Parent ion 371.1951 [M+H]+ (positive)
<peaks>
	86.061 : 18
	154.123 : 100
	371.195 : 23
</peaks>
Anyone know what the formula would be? C19H25F3N2O2
Peak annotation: 154.123 C9H16NO+, 86.061 C4H8NO+
Inferred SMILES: N(C)(Cc1ccccc1C(F)(F)F)C(=O)C1COCCN1CC1CCC1
MS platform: Bruker timsTOF Pro 2
Collision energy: 20/40/60 eV combined
CCS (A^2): 179.0
